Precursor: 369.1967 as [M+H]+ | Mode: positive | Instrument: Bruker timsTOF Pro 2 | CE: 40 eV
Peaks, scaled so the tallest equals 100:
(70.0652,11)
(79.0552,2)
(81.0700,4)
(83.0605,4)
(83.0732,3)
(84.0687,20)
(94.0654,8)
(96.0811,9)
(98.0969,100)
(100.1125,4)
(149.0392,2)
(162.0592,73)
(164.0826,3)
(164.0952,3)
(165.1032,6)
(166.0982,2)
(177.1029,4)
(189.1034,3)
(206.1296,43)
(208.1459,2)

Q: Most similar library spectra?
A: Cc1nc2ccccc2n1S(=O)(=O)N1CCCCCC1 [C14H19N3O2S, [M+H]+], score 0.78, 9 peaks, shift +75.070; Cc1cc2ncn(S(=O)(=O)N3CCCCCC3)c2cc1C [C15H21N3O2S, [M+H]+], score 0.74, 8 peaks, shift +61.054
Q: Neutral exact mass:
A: 368.1882
Q: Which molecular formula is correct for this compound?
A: C17H28N4O3S
Q: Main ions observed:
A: 206.1296 C11H16N3O+; 165.1032 C9H13N2O+; 162.0592 C6H12NO2S+; 98.0969 C6H12N+; 96.0811 C6H10N+; 94.0654 C6H8N+; 84.0687 C4H8N2+; 70.0652 C4H8N+
Q: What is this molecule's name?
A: 1-[4-(azepane-1-sulfonyl)piperazine-1-carbonyl]cyclopentane-1-carbonitrile
Q: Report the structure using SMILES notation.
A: N#CC1(C(=O)N2CCN(S(=O)(=O)N3CCCCCC3)CC2)CCCC1
